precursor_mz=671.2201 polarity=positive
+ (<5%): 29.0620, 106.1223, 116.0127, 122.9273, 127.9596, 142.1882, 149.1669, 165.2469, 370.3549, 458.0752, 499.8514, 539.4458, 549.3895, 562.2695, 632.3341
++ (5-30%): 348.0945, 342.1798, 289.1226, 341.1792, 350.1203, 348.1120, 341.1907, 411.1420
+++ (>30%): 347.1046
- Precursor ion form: [2M+Na]+
- Give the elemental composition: C15H20N2O4S
- Write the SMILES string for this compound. c1cc(NC(=O)C2(OC)CC2)cc(N2CCCS2(=O)=O)c1C
- Instrument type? Bruker timsTOF Pro 2
- CE: 20 eV
- CCS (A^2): 238.6
